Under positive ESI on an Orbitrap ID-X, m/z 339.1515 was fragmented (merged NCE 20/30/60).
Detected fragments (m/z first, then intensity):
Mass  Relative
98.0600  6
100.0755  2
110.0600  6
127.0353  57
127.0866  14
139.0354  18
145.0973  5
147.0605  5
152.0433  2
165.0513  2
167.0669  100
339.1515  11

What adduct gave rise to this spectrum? [M+H]+
exact_mass_neutral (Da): 338.1442
Parent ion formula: C17H21F2N2O3+
Key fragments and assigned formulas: 167.0669 C10H9F2+; 147.0605 C10H8F+; 145.0973 C6H13N2O2+; 139.0354 C8H5F2+; 127.0866 C6H11N2O+; 127.0353 C7H5F2+; 110.0600 C6H8NO+; 98.0600 C5H8NO+
Deduce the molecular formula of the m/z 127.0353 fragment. C7H5F2+
m/z 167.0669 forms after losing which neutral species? C7H12N2O3
Neutral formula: C17H20F2N2O3
Degrees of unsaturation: 8
Substructures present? amide, alcohol, benzene ring, piperidine, aryl fluoride
Best-matching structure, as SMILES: OC1(C(N)=O)CCN(C(=O)C2(c3ccc(F)cc3F)CCC2)CC1
